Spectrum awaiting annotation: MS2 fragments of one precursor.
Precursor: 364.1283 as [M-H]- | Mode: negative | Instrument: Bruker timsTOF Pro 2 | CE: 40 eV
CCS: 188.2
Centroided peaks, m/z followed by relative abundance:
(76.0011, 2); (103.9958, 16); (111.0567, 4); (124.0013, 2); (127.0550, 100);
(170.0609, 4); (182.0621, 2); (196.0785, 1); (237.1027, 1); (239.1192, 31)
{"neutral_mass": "365.1351", "formula": "C18H18F3N3O2", "smiles": "FC(F)(F)CNC(=O)N1CCN(C(=O)c2cccc3ccccc23)CC1", "name": "4-(naphthalene-1-carbonyl)-N-(2,2,2-trifluoroethyl)piperazine-1-carboxamide"}
